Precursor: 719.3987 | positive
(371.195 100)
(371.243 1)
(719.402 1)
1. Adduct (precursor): [2M+Na]+
2. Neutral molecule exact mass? 348.2049
3. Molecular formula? C19H28N2O4
4. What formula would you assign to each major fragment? 371.195 C19H28N2NaO4+
5. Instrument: Bruker timsTOF Pro 2
6. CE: stepped 20/40/60 eV
7. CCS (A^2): 268.3
